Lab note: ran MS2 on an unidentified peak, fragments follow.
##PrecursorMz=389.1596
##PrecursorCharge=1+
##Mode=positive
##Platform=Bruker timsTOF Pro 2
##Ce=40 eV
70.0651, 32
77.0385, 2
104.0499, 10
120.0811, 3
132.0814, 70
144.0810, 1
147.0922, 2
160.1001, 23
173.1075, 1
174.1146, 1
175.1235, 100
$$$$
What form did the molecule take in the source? [M+H]+
Formula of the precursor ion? C20H20F3N4O+
Assigned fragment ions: 175.1235 C11H15N2+, 104.0499 C7H6N+, 70.0651 C4H8N+
Formula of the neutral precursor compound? C20H19F3N4O
Double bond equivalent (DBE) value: 12
What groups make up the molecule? tertiary amine, aniline nitrogen, benzene ring, piperazine, trifluoromethyl
Compound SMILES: FC(F)(F)c1cccc(-c2noc(CN3CCN(c4ccccc4)CC3)n2)c1
